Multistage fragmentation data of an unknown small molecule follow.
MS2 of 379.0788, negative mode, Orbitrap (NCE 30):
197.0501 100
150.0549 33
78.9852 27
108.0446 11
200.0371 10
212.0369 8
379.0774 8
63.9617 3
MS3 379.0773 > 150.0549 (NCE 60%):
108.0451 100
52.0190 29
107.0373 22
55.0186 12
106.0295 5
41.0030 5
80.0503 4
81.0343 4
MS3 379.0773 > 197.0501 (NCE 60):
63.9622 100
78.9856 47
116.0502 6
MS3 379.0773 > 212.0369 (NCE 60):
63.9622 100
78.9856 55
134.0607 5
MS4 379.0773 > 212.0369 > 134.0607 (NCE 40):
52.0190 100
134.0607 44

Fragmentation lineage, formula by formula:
C17H19N2O4S2- -(C8H8NO2S)-> C9H11NO2S-
Adduct	[M-H]-
Formula	C17H20N2O4S2
Smiles	Cc1ccc(S(=O)(=O)N2CCc3ccccc32)c(C)c1NS(C)(=O)=O
Name	N-[3-(2,3-dihydro-1H-indol-1-ylsulfonyl)-2,6-dimethylphenyl]methanesulfonamide
